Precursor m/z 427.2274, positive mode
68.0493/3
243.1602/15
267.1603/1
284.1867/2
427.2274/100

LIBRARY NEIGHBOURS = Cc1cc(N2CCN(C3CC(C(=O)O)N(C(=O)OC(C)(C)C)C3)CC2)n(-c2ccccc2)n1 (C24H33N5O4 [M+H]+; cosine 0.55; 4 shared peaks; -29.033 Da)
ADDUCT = [M+H]+
FORMULA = C22H30N6OS
PRECURSOR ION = C22H31N6OS+
FRAGMENTS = 243.1602 C14H19N4+
SMILES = Cc1cc(N2CCN(C3CNC(C(=O)N4CCSC4)C3)CC2)n(-c2ccccc2)n1
NAME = Teneligliptin
INSTRUMENT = Orbitrap ID-X
COLLISION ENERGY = NCE 20%
